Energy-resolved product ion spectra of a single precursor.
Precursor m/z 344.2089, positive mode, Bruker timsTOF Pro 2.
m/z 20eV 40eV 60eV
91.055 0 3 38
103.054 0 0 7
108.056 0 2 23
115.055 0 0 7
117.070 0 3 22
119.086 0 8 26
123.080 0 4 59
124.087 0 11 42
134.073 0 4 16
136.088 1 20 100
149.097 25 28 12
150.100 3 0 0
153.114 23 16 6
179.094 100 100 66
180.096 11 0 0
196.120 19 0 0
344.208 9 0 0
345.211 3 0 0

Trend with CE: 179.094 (C8H11N4O+) dominant early, 136.088 (C7H10N3+) dominant late.
adduct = [M+H]+
formula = C18H25N5O2
smiles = COc1ccc(C)cc1C(C)NC(=O)NCCc1nnc2n1CCC2
